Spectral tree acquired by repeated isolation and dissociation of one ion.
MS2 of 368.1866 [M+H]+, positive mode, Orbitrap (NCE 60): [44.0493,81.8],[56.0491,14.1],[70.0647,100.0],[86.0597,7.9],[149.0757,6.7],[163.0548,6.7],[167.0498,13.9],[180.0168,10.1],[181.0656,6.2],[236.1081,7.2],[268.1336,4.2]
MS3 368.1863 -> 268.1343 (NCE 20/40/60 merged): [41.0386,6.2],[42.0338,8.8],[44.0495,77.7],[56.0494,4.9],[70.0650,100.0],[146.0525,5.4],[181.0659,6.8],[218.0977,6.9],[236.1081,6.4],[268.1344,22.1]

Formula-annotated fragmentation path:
C19H27FNO5+ -(C5H8O2)-> C14H19FNO3+
FORMULA: C19H26FNO5
SMILES: COC(=O)c1cc(C2CCN(C(=O)OC(C)(C)C)CC2CO)ccc1F
